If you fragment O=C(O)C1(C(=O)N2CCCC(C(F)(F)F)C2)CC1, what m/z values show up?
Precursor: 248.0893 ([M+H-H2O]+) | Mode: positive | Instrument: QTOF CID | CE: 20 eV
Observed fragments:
m/z: 69.034 97.029 137.058 152.070 180.063 248.091
Relative intensity: 6 100 3 7 49 44
CCS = 144.2
